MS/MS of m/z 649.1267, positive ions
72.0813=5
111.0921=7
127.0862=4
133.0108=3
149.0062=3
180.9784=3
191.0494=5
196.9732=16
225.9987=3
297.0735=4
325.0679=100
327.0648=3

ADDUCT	[2M+H]+
FORMULA	C14H16N2O3S2
GROUPS	lactam, sulfonamide, benzene ring, piperazine, thiophene
SMILES	c12ccccc1c(S(=O)(=O)N1CC(=O)NCC1(C)C)cs2
INSTRUMENT	Bruker timsTOF Pro 2
COLLISION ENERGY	20/40/60 eV combined
CCS	241.4
